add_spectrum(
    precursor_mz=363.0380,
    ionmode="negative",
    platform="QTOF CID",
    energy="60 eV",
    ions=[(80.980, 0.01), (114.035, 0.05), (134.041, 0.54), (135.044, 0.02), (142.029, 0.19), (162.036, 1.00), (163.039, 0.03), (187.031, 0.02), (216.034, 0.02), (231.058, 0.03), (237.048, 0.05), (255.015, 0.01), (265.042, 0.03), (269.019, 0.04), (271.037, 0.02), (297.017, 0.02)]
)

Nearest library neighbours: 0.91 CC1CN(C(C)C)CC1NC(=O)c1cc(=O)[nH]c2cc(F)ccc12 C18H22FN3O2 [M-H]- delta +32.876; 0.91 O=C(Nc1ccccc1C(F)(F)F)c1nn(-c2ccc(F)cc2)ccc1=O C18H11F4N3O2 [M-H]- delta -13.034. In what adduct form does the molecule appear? [M-H]-. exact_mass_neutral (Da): 364.0449. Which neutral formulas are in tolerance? C17H14ClFN2O2S (+1.2 ppm), C15H18Cl2O6 (-7.6 ppm), C21H8N4OS (+9.3 ppm), C15H13F4O4P (-9.6 ppm); 162 CHNOPSFCl formulas within 10 ppm. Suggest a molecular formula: C17H14ClFN2O2S. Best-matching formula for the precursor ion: C17H13ClFN2O2S-. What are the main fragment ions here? 162.036 C9H5FNO-, 142.029 C9H4NO-, 134.041 C8H5FN-. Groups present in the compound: amide, benzene ring, pyridine, thiophene, aryl fluoride, aryl chloride. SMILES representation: [nH]1c(=O)cc(C(=O)N(CC)Cc2ccc(Cl)s2)c2ccc(F)cc12.
